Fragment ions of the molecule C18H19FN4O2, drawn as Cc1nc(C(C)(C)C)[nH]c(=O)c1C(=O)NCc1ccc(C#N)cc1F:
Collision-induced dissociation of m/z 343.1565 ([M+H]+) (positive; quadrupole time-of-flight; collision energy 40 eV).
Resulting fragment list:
+, ≤ 5 % at m/z 68.997.
++, 5–30 % at m/z 134.041, 125.108, 110.024, 84.081.
+++, > 30 % at m/z 193.098.
CCS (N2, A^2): 190.9
